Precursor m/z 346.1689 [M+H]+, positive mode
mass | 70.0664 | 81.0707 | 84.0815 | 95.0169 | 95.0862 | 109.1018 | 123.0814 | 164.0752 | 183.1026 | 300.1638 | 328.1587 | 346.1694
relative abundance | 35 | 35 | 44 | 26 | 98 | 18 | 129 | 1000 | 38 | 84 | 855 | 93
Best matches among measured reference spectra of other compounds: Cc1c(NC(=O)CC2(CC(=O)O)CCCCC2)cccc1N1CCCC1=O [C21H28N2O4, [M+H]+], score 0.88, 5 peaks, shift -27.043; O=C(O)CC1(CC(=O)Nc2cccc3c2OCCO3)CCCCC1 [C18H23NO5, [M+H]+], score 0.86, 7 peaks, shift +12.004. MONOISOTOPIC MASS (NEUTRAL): 345.1610. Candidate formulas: C16H27NO5S (+1.8 ppm), C22H20FN3 (-7.2 ppm), C14H26F3NO3S (+8.9 ppm); 47 CHNOPSFCl formulas within 10 ppm. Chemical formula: C16H27NO5S. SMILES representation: CS(=O)(=O)CC1CCCN1C(=O)CC1(CC(=O)O)CCCCC1. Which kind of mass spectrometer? Bruker timsTOF Pro 2. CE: stepped 20/40/60 eV. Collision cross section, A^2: 174.9.
